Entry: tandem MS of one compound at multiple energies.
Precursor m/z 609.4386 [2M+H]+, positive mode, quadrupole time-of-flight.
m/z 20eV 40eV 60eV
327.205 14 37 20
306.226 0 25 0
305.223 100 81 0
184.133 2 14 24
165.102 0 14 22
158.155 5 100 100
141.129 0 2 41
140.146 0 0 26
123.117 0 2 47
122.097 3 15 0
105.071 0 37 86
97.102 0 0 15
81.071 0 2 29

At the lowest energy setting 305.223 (C18H29N2O2+) is the base peak; at the highest, 158.155 (C9H20NO+) is.
Q: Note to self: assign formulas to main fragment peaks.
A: 305.223 C18H29N2O2+, 158.155 C9H20NO+, 141.129 C9H17O+, 140.146 C9H18N+, 122.097 C8H12N+, 105.071 C8H9+, 97.102 C7H13+, 81.071 C6H9+
Q: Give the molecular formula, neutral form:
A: C18H28N2O2
Q: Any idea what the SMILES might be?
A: Cc1ccccc1CNC(=O)NCC1CCCOC1C(C)C
